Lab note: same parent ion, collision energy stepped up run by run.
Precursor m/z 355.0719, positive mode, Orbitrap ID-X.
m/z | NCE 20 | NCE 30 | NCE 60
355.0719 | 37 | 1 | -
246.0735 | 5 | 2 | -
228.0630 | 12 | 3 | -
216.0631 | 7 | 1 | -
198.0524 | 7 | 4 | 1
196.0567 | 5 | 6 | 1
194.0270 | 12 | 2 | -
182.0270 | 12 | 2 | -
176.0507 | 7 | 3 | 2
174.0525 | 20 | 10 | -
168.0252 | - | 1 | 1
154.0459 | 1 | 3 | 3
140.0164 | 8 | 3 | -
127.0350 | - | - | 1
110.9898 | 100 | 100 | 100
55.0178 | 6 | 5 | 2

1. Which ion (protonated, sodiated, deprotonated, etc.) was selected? [M+H]+
2. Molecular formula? C16H13F3N2O2S
3. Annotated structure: O=C(Nc1ccccc1C(F)(F)F)C1CN(C(=O)c2cccs2)C1
